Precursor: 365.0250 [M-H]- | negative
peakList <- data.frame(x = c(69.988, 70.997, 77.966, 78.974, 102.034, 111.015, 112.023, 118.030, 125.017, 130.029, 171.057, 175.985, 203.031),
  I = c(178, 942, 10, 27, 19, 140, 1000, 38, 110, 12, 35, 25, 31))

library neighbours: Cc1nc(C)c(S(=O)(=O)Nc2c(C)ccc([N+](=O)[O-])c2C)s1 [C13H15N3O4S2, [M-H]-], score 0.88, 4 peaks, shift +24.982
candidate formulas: C9H19ClN2O7S2 (+0.2 ppm), C13H13F3N2O3S2 (+0.8 ppm), C15H8F6O4 (-1.1 ppm), C8H17ClFN4O5PS (-1.9 ppm), C12H21Cl2FO3S2 (+8.1 ppm); 171 CHNOPSFCl formulas within 10 ppm
formula: C13H13F3N2O3S2
fragments: 118.030 C7H4NO-, 112.023 C5H6NS-, 111.015 C5H5NS-
smiles: Cc1nc(C)c(S(=O)(=O)Nc2ccccc2OCC(F)(F)F)s1
instrument: Bruker timsTOF Pro 2
collision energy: 60 eV
ccs: 173.1
